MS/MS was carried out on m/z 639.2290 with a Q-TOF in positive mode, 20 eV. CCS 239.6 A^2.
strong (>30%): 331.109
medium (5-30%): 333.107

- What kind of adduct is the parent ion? [2M+Na]+
- Which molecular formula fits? C15H20N2O3S
- What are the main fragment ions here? 331.109 C15H20N2NaO3S+
